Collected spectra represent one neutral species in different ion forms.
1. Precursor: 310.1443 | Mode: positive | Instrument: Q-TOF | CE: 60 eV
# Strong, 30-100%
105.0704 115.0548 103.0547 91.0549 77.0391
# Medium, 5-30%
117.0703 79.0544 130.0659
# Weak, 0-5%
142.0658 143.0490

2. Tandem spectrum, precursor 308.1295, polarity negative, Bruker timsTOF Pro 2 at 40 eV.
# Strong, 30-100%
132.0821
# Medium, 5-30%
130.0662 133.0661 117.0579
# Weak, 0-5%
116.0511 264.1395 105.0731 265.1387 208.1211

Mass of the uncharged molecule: 309.1370 from 310.1443 as [M+H]+; 309.1368 from 308.1295 as [M-H]-.
Write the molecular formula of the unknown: C19H19NO3
Determine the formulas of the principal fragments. from the [M-H]- precursor, 133.0661 C9H9O-; 132.0821 C9H10N-; 130.0662 C9H8N-; 116.0511 C8H6N-
Which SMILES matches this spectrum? CC(C(=O)N1CCc2c(cccc2C(=O)O)C1)c1ccccc1
